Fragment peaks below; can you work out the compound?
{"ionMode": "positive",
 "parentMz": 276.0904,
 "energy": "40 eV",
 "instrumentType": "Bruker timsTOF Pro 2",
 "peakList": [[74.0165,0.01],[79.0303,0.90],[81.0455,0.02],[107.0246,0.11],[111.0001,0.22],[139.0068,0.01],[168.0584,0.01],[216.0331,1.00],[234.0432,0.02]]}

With [M+H]+ as the ion type, we get M = 276.0904 - 1.0073 = 275.0831.
31 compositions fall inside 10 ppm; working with C14H14ClN3O (+2.1 ppm; RDBE 9).
Annotated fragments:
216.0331 C11H7ClN3+, loss of C3H8O
111.0001 C6H4Cl+, loss of C8H11N3O
107.0246 C5H3N2O+, loss of C9H12ClN
Explained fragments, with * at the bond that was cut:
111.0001 *c1ccc(Cl)cc1
107.0246 *C(=O)c1cnccn1
Thus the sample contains N-(4-chlorophenyl)-N-(propan-2-yl)pyrazine-2-carboxamide (C14H14ClN3O), drawn as CC(C)N(C(=O)c1cnccn1)c1ccc(Cl)cc1.
